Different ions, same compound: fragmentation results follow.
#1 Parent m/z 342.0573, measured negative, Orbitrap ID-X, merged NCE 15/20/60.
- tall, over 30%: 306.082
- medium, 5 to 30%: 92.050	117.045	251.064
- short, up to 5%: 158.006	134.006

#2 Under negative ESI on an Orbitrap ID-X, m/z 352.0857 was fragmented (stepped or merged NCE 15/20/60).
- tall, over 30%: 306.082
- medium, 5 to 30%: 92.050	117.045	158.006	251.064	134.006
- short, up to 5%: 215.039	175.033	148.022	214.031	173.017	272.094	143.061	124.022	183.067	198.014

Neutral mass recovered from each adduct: 307.0879 from 342.0573 as [M+Cl]-; 307.0875 from 352.0857 as [M+HCOO]-.
Q: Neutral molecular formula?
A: C16H13N5S
Q: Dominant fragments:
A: from the [M+HCOO]- precursor, 306.082 C16H12N5S-; 134.006 C7H4NS-; 92.050 C6H6N-
Q: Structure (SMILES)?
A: Nc1[nH]nc(Nc2ccccc2)c1-c1nc2ccccc2s1
